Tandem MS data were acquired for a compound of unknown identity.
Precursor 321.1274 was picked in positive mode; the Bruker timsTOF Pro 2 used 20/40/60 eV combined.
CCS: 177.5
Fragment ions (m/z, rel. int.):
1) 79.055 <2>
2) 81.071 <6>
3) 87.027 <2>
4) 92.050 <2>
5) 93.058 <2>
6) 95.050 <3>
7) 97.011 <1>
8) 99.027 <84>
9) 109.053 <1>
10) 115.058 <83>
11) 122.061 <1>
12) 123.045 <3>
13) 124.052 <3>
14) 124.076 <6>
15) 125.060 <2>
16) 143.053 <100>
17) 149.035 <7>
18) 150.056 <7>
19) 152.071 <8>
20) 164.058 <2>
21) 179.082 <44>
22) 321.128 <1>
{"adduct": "[M+H]+", "formula": "C16H20N2O3S", "smiles": "COc1ccc(-c2noc(CC3CCSCC3)n2)c(OC)c1"}
